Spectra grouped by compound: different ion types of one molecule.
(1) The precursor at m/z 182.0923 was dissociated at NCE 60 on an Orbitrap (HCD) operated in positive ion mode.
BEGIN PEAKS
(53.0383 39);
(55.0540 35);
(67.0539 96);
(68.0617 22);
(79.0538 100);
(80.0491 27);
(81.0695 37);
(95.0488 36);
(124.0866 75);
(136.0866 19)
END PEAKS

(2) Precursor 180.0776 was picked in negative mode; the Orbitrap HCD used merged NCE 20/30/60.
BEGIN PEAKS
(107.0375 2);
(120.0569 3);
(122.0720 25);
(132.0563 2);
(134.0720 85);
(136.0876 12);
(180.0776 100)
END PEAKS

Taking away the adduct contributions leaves 181.0850 from 182.0923 as [M+H]+; 181.0849 from 180.0776 as [M-H]-.
Question: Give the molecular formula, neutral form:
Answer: C8H11N3O2
Question: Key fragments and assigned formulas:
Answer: from the [M-H]- precursor, 136.0876 C7H10N3-, 134.0720 C7H8N3-, 122.0720 C6H8N3-
Question: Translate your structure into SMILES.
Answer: C1CCCc2nnn(CC(=O)O)c21
